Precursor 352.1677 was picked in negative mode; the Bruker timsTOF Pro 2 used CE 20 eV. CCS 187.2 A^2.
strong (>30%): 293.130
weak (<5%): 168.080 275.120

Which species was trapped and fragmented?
[M-H]-
Identify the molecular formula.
C20H23N3O3
Proposed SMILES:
c1cc(C)ccc1-c1cncc(C(=O)N2CCCC(O)(CC(N)=O)C2)c1
Record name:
2-{3-hydroxy-1-[5-(4-methylphenyl)pyridine-3-carbonyl]piperidin-3-yl}acetamide
